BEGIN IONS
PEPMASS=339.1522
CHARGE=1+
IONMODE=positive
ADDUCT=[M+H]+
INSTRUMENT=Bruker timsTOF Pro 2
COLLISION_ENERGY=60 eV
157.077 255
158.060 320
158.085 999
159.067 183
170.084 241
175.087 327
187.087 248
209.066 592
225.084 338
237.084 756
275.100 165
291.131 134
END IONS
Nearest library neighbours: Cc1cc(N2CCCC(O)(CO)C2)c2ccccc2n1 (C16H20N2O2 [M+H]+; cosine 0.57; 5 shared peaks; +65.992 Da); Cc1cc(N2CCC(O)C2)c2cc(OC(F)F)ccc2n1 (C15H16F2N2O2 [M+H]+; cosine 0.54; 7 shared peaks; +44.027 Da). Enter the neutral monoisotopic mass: 338.1442. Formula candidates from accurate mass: C12H23F5N2OS (-0.6 ppm), C17H20F2N2O3 (+2.1 ppm), C22H23ClO (+3.5 ppm), C17H20F6 (-5.9 ppm), C16H28Cl2O3 (+10.0 ppm); 52 CHNOPSFCl formulas within 10 ppm. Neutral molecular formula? C17H20F2N2O3. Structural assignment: Cc1cc(NCC2(O)CCOCC2)c2cc(OC(F)F)ccc2n1.
